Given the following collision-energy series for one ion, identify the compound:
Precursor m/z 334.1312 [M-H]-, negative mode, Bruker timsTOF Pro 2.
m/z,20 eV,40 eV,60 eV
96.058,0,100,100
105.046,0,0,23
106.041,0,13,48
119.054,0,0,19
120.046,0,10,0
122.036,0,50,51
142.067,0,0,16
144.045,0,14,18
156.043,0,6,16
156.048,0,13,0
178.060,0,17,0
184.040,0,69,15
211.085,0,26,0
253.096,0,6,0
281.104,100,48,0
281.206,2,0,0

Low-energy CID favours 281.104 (C15H13N4O2-), whereas high-energy CID favours 96.058 (C4H6N3-).
Peak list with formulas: 281.104 C15H13N4O2-; 184.040 C11H6NO2-; 144.045 C9H6NO-; 142.067 C10H8N-; 122.036 C5H4N3O-; 106.041 C5H4N3-; 105.046 C6H5N2-; 96.058 C4H6N3-. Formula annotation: C18H17N5O2. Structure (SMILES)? Cc1cc(NC(=O)Cc2coc(-c3ccccc3)n2)n(CCC#N)n1.
